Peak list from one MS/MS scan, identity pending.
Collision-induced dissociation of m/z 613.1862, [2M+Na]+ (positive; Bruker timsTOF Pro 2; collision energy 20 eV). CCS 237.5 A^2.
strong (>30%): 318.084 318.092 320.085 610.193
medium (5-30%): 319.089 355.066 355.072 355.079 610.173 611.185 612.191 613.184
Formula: C15H18ClNO3
Rdbe: 7
Groups: carboxylic acid; amide; benzene ring; aryl chloride
Smiles: O=C(Cc1ccc(Cl)cc1)NC1(C(=O)O)CCCCC1
